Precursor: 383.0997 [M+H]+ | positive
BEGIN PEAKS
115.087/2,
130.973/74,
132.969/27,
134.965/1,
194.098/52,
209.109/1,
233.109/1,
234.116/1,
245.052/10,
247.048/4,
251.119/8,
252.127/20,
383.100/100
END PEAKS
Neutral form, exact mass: 382.0918. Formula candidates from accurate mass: C18H20ClFN2O2S (+1.6 ppm), C10H15F5N4O6 (+3.3 ppm), C10H21F2N2O9P (-7.5 ppm); 175 CHNOPSFCl formulas within 10 ppm. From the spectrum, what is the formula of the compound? C18H20ClFN2O2S. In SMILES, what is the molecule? CN(Cc1ccc(Cl)s1)C(=O)CN1CCOC(c2ccc(F)cc2)C1. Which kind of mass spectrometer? Bruker timsTOF Pro 2. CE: 20 eV. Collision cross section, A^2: 191.8.
